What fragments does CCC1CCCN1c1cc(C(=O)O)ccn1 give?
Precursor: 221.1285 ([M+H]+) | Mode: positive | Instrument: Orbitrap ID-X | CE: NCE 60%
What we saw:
Strong, over 30%: 55.054 [C4H7+] 151.050 [C7H7N2O2+]. Medium, 5 to 30%: 66.034 [C4H4N+] 105.044 [C6H5N2+] 133.040 [C7H5N2O+] 139.050 [C6H7N2O2+]. Weak, up to 5%: 80.049 [C5H6N+] 96.044 [C5H6NO+] 121.039 [C6H5N2O+] 122.024 [C6H4NO2+] 124.039 [C6H6NO2+].
